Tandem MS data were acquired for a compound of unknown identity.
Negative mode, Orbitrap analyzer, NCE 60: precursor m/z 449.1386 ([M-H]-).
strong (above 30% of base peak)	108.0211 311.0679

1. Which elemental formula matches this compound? C24H23ClN4O3
2. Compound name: HhAntag
3. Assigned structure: COc1cc(OC)cc(C(=O)Nc2ccc(Cl)c(-c3nc4ccc(N(C)C)cc4[nH]3)c2)c1
